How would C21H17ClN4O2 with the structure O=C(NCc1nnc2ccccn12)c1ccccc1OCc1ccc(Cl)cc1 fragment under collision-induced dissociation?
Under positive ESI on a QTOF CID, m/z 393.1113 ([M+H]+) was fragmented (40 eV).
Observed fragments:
abundant (over 30%): 147.0671 [C7H7N4+]. less abundant (5 to 30%): 125.0157 [C7H6Cl+] / 268.0956 [C14H12N4O2+]. low abundance (up to 5%): 120.0560 [C6H6N3+] / 132.0562 [C7H6N3+] / 175.0619 [C8H7N4O+] / 251.0925 [C14H11N4O+].
